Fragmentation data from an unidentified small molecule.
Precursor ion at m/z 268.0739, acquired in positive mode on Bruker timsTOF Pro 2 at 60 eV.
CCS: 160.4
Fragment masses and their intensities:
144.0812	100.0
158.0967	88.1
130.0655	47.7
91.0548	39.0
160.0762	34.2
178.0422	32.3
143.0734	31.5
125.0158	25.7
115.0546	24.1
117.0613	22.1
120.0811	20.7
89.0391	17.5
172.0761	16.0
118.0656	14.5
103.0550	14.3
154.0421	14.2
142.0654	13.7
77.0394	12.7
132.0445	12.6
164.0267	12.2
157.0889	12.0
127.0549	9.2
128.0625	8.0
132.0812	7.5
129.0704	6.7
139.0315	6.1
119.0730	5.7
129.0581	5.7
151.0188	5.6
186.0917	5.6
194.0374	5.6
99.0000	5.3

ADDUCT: [M+H]+
FORMULA: C13H14ClNO3
SMILES: Cc1ccc(N(C)C(=O)C2CC2C(=O)O)cc1Cl
